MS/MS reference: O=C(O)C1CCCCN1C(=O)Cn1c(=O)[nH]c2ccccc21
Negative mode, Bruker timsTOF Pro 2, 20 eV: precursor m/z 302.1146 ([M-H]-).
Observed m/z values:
{"peaks": [[173.036, 100], [128.071, 56], [145.041, 24], [302.119, 6]]}
CCS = 178.8
